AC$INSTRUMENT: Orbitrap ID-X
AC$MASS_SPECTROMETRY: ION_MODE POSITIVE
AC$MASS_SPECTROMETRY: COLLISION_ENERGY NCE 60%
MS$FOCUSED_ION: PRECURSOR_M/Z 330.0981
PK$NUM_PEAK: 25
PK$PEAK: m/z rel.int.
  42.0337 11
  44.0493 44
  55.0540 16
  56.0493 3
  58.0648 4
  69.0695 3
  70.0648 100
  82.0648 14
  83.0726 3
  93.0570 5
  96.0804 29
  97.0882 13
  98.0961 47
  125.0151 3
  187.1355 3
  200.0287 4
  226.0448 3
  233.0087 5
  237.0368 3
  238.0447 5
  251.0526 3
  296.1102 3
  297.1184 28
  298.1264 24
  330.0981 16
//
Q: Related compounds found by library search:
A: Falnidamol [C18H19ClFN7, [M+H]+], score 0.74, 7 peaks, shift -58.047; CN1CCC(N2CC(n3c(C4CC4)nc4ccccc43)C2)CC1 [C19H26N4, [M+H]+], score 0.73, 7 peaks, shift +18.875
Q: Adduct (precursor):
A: [M+H]+
Q: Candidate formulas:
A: C18H19NOS2 (+0.1 ppm), C11H16F4N3O2P (-2.4 ppm), C13H11F4N5O (+2.6 ppm), C12H17Cl2N7 (-4.3 ppm); 31 CHNOPSFCl formulas within 5 ppm
Q: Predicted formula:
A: C18H19NOS2
Q: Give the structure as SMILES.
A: CN1CCC(c2ccc3c(c2)CSc2sccc2C3=O)CC1
Q: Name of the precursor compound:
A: 7-(1-methyl-4-piperidinyl)thieno[2,3-c][2]benzothiepin-4(9H)-one
